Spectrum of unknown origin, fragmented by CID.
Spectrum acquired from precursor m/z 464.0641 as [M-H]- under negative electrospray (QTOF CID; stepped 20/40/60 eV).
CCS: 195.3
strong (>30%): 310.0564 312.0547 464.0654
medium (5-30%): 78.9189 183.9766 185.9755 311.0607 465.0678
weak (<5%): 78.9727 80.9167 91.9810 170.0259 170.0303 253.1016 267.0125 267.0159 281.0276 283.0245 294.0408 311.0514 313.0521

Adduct [M-H]- -> M = 464.0641 + 1.0073 = 465.0714 Da
Allowing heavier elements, C20H24BrN3O3S fits at -1.7 ppm (RDBE 10).
The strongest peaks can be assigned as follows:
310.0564 C13H17BrN3O-, loss of C7H6O2S
253.1016 C12H17N2O2S-, loss of C8H6BrNO
183.9766 C7H7BrN-, loss of C13H16N2O3S
91.9810 CH2NO2S-, loss of C19H21BrN2O
78.9189 Br-, loss of C20H23N3O3S; bromide
Substructure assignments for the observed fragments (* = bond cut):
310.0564 *N1CCN(CC(=O)Nc2ccc(Br)cc2C)CC1
253.1016 *CN1CCN(S(=O)(=O)Cc2ccccc2)CC1
183.9766 *Nc1ccc(Br)cc1C
With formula C20H24BrN3O3S, the structure that explains the spectrum is c1(Br)ccc(NC(=O)CN2CCN(S(=O)(=O)Cc3ccccc3)CC2)c(C)c1.
